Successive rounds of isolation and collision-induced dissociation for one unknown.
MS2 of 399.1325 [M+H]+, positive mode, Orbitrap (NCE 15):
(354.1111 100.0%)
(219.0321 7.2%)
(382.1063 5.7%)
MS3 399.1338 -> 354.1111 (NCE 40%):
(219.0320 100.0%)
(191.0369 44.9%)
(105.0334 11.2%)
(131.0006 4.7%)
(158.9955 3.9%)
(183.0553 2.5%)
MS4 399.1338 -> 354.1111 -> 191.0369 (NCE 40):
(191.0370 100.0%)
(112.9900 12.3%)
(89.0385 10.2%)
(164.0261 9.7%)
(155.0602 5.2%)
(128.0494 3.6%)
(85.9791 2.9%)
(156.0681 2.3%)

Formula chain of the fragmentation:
C19H20ClN6O2+ -(CH3NO)-> C18H17ClN5O+ -(C8H9N3O)-> C10H8ClN2+
Question: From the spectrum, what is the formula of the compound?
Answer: C19H19ClN6O2
Question: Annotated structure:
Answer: Cn1ncc2c1CCN(C(=O)c1ccc(Cn3cc(Cl)cn3)cc1)C2C(N)=O
